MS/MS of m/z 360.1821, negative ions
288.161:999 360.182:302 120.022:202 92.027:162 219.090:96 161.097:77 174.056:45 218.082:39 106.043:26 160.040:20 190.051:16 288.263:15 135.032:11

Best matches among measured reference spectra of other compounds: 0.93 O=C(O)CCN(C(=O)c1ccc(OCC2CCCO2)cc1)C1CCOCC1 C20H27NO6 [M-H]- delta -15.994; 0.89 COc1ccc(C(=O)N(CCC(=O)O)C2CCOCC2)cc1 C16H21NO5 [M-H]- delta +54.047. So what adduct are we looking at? [M-H]-. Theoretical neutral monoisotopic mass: 361.1889. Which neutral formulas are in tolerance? C20H27NO5 (+1.3 ppm), C16H28F5NS (+8.6 ppm), C16H23N7O3 (+8.7 ppm); 44 CHNOPSFCl formulas within 10 ppm. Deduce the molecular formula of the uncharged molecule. C20H27NO5. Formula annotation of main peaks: 288.161 C17H22NO3-; 120.022 C7H4O2-; 92.027 C6H4O-. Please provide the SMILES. O=C(O)CCN(C(=O)c1ccc(OC2CCCC2)cc1)C1CCOCC1. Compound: 3-{1-[4-(cyclopentyloxy)phenyl]-N-(oxan-4-yl)formamido}propanoic acid. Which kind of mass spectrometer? Bruker timsTOF Pro 2. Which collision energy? stepped 20/40/60 eV. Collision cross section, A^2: 201.6.
